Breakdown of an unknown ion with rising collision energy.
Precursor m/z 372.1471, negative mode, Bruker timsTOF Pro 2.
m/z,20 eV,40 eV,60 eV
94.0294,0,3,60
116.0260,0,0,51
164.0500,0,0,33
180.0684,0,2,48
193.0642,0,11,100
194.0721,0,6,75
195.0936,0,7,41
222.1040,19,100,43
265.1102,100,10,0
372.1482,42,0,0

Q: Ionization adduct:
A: [M-H]-
Q: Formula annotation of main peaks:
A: 265.1102 C15H13N4O-; 222.1040 C14H12N3-; 194.0721 C12H8N3-; 94.0294 C5H4NO-
Q: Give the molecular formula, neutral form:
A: C21H19N5O2
Q: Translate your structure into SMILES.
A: Oc1ccc(CNC(=O)c2cc(-c3ccccc3)nc3c2cnn3CC)cn1
